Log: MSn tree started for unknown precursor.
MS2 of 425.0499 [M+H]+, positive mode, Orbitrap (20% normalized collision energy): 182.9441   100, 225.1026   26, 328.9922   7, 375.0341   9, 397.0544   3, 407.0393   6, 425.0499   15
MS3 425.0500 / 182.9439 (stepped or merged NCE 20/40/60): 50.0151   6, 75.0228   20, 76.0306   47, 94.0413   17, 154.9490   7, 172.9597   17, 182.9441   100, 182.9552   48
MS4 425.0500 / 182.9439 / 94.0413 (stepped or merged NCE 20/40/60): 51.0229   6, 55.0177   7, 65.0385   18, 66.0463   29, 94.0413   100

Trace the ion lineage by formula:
C21H18BrN2O3+, minus C14H14N2O2 gives C7H4BrO+
Give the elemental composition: C21H17BrN2O3. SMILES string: O=C(Nc1ccc2c(c1)N(C(=O)c1ccco1)CCC2)c1ccccc1Br.
